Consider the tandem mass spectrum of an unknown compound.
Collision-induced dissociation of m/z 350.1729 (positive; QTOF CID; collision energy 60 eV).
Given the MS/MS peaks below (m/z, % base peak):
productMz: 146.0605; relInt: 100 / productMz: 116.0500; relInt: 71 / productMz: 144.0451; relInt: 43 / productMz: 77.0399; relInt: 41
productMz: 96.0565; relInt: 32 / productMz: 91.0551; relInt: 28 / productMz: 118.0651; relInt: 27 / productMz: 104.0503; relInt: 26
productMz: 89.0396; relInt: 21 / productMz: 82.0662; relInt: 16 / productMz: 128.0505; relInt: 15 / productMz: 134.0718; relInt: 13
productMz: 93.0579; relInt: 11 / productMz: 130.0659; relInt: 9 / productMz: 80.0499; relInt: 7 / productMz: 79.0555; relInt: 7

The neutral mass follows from [M+H]+ as 350.1729 - 1.0073 = 349.1656 Da.
At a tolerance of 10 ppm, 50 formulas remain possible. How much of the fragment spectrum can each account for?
C20H22F3NO +0.8 ppm, 100%
C18H19N7O +1.5 ppm, 100%
C17H23N3O5 +5.3 ppm, 100%
C22H23NO3 -6.2 ppm, 100%
C18H19N7O and C17H23N3O5 tie on the fragments. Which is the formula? C18H19N7O (+1.5 ppm, RDBE 13).
Annotated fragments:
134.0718 C7H8N3+, loss of C11H12N4O
96.0565 C4H6N3+, loss of C14H14N4O
93.0579 C6H7N+, loss of C12H13N6O
82.0662 C5H8N+, loss of C13H12N6O
80.0499 C5H6N+, loss of C13H14N6O
79.0555 C6H7+, loss of C12H13N7O
77.0399 C6H5+, loss of C12H15N7O; phenyl
Here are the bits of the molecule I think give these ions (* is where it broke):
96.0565 *Nc1cccnn1
82.0662 *C1CCN(*)CC1
80.0499 *C1CCN(*)CC1
79.0555 *c1ccccc1
This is N-[1-(1-phenyl-1H-1,2,3-triazole-4-carbonyl)piperidin-4-yl]pyridazin-3-amine (C18H19N7O): O=C(c1cn(-c2ccccc2)nn1)N1CCC(Nc2cccnn2)CC1
